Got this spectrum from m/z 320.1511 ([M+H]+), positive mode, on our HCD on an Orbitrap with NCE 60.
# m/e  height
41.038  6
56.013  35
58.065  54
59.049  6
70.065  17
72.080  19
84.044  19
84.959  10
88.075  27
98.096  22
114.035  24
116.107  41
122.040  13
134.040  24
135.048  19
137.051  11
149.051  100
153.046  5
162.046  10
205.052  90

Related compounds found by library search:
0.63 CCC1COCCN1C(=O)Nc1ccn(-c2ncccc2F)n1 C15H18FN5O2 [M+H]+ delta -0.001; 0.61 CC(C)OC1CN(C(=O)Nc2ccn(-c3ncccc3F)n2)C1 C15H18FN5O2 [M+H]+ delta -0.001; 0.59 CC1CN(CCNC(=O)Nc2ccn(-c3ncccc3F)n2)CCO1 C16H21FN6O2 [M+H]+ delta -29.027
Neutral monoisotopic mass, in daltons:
319.1445
Formulas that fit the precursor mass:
C15H18FN5O2 (-2.0 ppm), C12H24F3NO3S (+2.9 ppm), C10H21N7O3S (+3.7 ppm); 18 CHNOPSFCl formulas within 5 ppm
Predicted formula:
C15H18FN5O2
Interpret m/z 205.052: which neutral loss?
C6H13NO
Molecular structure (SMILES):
CC1COCCCN1C(=O)Nc1ccn(-c2ncccc2F)n1
